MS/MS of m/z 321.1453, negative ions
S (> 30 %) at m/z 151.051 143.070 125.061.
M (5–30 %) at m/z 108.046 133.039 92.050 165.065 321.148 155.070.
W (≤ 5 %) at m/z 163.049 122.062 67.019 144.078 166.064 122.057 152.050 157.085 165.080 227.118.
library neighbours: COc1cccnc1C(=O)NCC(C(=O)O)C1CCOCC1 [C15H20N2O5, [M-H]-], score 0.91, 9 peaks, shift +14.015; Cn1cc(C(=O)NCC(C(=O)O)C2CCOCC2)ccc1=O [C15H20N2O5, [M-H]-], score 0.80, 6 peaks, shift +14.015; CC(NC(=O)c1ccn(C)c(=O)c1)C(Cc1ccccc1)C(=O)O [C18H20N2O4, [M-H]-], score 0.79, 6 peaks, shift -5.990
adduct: [M-H]-
formula: C16H22N2O5
precursor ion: C16H21N2O5-
fragments: 151.051 C7H7N2O2-; 143.070 C7H11O3-; 125.061 C7H9O2-
rdbe: 7
smiles: COc1cc(C)cnc1C(=O)NCC(C(=O)O)C1CCOCC1
instrument: Bruker timsTOF Pro 2
collision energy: 40 eV
ccs: 182.1
